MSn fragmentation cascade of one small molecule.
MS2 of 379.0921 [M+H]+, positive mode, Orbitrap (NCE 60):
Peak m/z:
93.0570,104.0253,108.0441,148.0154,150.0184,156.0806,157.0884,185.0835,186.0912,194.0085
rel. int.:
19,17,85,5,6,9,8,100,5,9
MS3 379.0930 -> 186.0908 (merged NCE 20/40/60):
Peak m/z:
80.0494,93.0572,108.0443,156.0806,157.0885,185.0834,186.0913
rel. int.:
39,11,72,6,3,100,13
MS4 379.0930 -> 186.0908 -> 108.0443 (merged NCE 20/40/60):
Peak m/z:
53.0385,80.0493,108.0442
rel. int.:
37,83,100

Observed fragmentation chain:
C20H15N2O6+ -(C8H3NO5)-> C12H12NO+ -(C6H6)-> C6H6NO+
{"formula": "C20H14N2O6", "class": "Benzene and substituted derivatives / Anilides", "smiles": "c1([N+](=O)[O-])cccc(C(=O)Nc2ccc(Oc3ccccc3)cc2)c1C(=O)O"}
